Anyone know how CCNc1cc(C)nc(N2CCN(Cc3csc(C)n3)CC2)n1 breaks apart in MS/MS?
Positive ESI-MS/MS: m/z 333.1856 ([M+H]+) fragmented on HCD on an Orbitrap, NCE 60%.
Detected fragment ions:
Strong, above 30% of base peak: 179.1289 [C9H15N4+]
Medium, 5-30%: 112.0211 [C5H6NS+],151.0974 [C7H11N4+],205.1445 [C11H17N4+],70.9946
Weak, below 5%: 153.1130 [C7H13N4+],177.1133 [C9H13N4+],136.0865 [C7H10N3+],108.0552 [C5H6N3+],66.0335 [C4H4N+],94.0647,130.0318,164.1054 [C8H12N4+],83.0600 [C4H7N2+],236.0667,165.1132 [C8H13N4+]
